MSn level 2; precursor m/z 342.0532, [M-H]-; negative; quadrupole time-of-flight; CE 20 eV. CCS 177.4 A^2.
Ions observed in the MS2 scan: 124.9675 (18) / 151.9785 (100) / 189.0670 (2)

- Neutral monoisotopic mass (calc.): 343.0602
- Formula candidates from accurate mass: C14H12F3N3O2S (+0.7 ppm), C11H11ClFN7O3 (+2.6 ppm), C11H13F4N3O3S (-2.6 ppm), C14H10ClN7O2 (+5.9 ppm), C24H9NO2 (-8.3 ppm); 101 CHNOPSFCl formulas within 10 ppm
- Top-ranked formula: C14H12F3N3O2S
- Fragment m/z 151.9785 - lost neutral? C10H10N2O2
- Structure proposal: CC(=O)Nc1ccc(CNC(=O)c2scnc2C(F)(F)F)cc1
